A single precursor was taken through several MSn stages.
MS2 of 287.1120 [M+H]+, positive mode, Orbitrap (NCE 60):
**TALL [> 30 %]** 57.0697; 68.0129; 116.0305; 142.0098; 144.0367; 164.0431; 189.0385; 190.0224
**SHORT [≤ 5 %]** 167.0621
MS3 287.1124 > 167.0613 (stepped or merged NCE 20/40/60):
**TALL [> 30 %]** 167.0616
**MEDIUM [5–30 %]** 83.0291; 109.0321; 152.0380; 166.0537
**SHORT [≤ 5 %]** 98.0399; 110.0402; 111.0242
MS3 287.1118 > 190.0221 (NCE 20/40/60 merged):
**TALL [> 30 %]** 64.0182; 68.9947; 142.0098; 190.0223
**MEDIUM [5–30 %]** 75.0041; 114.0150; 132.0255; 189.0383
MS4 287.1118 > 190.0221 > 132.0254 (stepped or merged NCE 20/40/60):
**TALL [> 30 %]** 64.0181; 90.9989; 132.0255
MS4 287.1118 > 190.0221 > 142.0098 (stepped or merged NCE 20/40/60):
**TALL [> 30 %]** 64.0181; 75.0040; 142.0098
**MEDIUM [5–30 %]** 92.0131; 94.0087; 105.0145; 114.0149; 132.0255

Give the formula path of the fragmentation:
C12H14F3N4O+ -(C6H11N)-> C6H3F3N3O+ -(FHN2)-> C6H2F2NO+
Formula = C12H13F3N4O
Smiles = c1cc(N2N=C(C(C)CC)CC2=O)nnc1C(F)(F)F
